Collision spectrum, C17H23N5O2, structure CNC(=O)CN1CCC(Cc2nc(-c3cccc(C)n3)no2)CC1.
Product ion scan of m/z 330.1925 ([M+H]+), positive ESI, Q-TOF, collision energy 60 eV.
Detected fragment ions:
ABUNDANT (30-100%): 92.050 [C6H6N+], 134.072 [C7H8N3+]
LESS ABUNDANT (5-30%): 79.055 [C6H7+], 80.051 [C5H6N+], 81.071 [C6H9+], 82.066 [C5H8N+], 94.066 [C6H8N+], 96.082 [C6H10N+], 110.097 [C7H12N+], 119.061 [C7H7N2+]
LOW ABUNDANCE (0-5%): 108.082 [C7H10N+], 171.092
Collision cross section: 252.7
